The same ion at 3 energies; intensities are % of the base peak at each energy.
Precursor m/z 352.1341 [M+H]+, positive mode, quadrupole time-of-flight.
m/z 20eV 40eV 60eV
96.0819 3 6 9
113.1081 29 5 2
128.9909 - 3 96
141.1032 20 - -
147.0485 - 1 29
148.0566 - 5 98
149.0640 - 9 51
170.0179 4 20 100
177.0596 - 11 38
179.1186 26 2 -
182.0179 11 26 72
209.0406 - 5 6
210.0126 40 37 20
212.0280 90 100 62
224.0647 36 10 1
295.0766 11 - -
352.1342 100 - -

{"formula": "C16H19ClFN5O", "smiles": "Cc1c(C(=O)N2CC(C)NC(C)C2)nnn1-c1ccc(F)c(Cl)c1", "name": "1-[1-(3-chloro-4-fluorophenyl)-5-methyl-1H-1,2,3-triazole-4-carbonyl]-3,5-dimethylpiperazine"}
